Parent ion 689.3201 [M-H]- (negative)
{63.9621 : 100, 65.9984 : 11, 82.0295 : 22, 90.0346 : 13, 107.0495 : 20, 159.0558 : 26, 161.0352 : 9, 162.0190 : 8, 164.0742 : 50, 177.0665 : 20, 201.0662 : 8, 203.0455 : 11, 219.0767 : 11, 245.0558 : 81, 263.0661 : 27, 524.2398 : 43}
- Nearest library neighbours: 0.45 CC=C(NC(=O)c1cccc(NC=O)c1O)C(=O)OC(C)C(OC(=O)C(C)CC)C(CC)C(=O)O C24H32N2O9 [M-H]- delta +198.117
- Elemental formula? C34H50N4O9S
- In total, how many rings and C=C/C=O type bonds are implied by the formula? 12
- Functional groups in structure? lactone; lactam; sulfone; ketone; alcohol; tertiary amine; pyrrolidine
- Give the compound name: Dalfopristin
- SMILES: CCN(CC)CCS(=O)(=O)C1CCN2C(=O)c3coc(n3)CC(=O)CC(O)C=C(C)C=CCNC(=O)C=CC(C)C(C(C)C)OC(=O)C12
- MS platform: Orbitrap ID-X, MSn scans merged into one pseudo-MS2
- Energy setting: stepped or merged NCE 15/20/40/60
